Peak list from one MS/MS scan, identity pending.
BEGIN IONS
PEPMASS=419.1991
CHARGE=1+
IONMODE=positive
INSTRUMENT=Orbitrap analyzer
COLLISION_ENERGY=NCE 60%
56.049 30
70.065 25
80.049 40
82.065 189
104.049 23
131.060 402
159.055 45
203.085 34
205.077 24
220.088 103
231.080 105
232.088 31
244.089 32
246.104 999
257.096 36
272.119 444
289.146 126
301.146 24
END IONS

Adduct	[M+H]+
Neutral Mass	418.1917
Precursor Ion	C23H24FN6O+
Fragments	289.146 C15H18FN4O+, 272.119 C15H15FN3O+, 246.104 C13H13FN3O+, 244.089 C13H11FN3O+, 220.088 C11H11FN3O+, 131.060 C8H7N2+, 82.065 C5H8N+, 80.049 C5H6N+
Formula	C23H23FN6O
Smiles	COc1ccc(-c2ncnc(N3CCN(Cc4nc5ccccc5[nH]4)CC3)c2F)cc1
